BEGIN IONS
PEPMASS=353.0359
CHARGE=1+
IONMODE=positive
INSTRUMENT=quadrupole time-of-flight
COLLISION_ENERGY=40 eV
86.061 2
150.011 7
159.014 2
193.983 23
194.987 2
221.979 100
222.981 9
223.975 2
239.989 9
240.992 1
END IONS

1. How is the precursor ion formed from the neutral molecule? [M+H]+
2. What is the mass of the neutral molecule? 352.0285
3. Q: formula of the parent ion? C15H14ClN2O4S+
4. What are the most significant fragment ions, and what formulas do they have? 221.979 C10H5ClNOS+; 193.983 C9H5ClNS+
5. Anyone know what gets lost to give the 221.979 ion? C5H9NO3
6. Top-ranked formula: C15H13ClN2O4S
7. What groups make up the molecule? carboxylic acid; amide; benzene ring; morpholine; thiazole; aryl chloride
8. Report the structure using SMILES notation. C(=O)(c1csc(-c2ccc(Cl)cc2)n1)N1CCOC(C(=O)O)C1
